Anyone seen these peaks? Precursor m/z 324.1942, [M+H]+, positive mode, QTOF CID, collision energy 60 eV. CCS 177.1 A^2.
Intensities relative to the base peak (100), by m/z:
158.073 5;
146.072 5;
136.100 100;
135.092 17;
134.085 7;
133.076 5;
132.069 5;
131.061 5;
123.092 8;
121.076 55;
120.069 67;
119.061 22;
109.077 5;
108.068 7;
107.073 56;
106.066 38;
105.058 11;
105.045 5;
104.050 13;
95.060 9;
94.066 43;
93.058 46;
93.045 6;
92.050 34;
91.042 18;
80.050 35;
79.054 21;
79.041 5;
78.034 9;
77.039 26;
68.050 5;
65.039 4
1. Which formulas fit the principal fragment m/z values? 136.100 C8H12N2+; 121.076 C7H9N2+; 120.069 C7H8N2+; 94.066 C6H8N+; 93.058 C6H7N+
2. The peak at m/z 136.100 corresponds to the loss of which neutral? C9H10N5
3. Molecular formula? C17H21N7
4. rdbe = 11
5. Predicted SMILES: Cc1cc(C)n(-c2cncc(NCc3ccnc(N(C)C)c3)n2)n1
